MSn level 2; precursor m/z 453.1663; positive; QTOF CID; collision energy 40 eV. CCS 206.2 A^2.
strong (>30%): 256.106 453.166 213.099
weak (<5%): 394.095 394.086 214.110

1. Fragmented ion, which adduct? [M+Na]+
2. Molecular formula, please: C22H27ClN4O3
3. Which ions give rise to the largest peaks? 256.106 C12H15N3NaO2+, 213.099 C11H14N2NaO+
4. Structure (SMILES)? CC(C)NC(=O)Nc1ccc(CNC(=O)N2CCOC(c3ccccc3Cl)C2)cc1
